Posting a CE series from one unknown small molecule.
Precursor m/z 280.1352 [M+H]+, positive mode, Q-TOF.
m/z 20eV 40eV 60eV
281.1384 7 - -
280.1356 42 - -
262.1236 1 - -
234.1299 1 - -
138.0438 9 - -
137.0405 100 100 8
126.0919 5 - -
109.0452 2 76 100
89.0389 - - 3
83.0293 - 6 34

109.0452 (C7H6F+) becomes the base peak at high energy, while 137.0405 (C8H6FO+) holds that role at low energy.
1. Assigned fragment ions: 137.0405 C8H6FO+, 109.0452 C7H6F+
2. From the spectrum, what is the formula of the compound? C15H18FNO3
3. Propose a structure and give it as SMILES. Cc1c(F)cccc1C(=O)N1CCC(C(=O)O)C(C)C1
4. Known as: rac-(3R,4R)-1-(3-fluoro-2-methylbenzoyl)-3-methylpiperidine-4-carboxylic acid
